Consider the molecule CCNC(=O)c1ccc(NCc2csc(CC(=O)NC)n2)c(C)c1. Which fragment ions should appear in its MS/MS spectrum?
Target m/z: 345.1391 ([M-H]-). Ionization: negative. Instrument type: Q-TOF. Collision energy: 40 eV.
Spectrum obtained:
```
* 97.041(0.09)
* 106.067(0.25) (C7H8N-)
* 133.052(0.03)
* 161.072(0.03) (C9H9N2O-)
* 177.104(1.00) (C10H13N2O-)
* 189.105(0.03)
```
